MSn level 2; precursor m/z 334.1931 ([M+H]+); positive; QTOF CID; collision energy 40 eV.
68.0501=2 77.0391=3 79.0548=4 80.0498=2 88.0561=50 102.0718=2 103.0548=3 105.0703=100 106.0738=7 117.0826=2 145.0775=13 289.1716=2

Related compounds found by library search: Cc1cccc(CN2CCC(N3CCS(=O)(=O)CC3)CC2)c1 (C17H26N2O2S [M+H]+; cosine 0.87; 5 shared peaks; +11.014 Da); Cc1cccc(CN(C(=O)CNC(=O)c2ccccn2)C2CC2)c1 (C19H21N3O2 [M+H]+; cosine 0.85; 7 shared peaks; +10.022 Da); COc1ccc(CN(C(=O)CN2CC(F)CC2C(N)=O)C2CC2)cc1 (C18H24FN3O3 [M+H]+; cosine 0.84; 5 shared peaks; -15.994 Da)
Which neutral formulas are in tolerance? C19H28NO2P (+0.2 ppm), C18H24FN3O2 (+1.7 ppm), C13H27N5O3S (+7.1 ppm); 27 CHNOPSFCl formulas within 10 ppm
Which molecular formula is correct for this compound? C18H24FN3O2
Assign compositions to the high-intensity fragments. 145.0775 C6H10FN2O+; 105.0703 C8H9+; 103.0548 C8H7+; 88.0561 C4H7FN+; 79.0548 C6H7+; 77.0391 C6H5+
Degrees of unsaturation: 8
Putative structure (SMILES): Cc1ccc(CN(C(=O)CN2CC(F)CC2C(N)=O)C2CC2)cc1
